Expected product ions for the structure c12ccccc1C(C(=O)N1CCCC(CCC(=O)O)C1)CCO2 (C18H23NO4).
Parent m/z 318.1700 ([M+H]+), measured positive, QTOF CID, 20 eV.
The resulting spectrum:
- strong (> 30 %): 318.171 [C18H24NO4+] 140.108 [C8H14NO+] 133.065 [C9H9O+]
- medium (5–30 %): 158.118 [C8H16NO2+]
Collision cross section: 172.9
